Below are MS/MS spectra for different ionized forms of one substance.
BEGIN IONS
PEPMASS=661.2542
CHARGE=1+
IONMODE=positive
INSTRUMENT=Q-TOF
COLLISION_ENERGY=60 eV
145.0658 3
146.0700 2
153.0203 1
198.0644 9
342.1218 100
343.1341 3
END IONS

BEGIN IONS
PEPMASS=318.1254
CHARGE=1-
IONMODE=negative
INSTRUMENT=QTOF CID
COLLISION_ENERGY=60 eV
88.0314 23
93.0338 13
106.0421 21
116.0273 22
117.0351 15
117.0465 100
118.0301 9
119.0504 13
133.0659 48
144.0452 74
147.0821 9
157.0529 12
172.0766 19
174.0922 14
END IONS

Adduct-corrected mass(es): 319.1325 from 661.2542 as [2M+Na]+; 319.1327 from 318.1254 as [M-H]-.
1. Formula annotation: C19H17N3O2
2. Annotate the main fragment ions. from the [M-H]- precursor, 172.0766 C11H10NO-, 133.0659 C9H9O-, 117.0465 C7H5N2-, 117.0351 C8H5O-, 88.0314 C7H4-
3. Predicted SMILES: c1cccc2[nH]nc(C(=O)N(C)C(C)c3cc4ccccc4o3)c12
